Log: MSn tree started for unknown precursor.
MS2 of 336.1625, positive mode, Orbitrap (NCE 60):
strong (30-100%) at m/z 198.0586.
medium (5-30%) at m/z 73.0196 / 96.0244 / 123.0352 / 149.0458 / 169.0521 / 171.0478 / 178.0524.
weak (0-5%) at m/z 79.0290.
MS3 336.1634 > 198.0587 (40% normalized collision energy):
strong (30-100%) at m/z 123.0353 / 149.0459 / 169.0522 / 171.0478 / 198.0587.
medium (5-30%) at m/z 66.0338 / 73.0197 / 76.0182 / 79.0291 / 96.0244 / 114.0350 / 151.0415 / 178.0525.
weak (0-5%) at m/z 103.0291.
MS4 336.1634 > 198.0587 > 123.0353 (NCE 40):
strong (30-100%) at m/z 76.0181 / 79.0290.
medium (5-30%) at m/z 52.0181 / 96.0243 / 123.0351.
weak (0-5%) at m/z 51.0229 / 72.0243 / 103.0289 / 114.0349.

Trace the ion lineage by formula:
C16H20F2N5O+ -(C9H14O)-> C7H6F2N5+
ADDUCT: [M+H]+
FORMULA: C16H19F2N5O
SMILES: O1CCC2(CC1)CN(c1ccc3nnc(C(F)F)n3n1)C2C1CC1
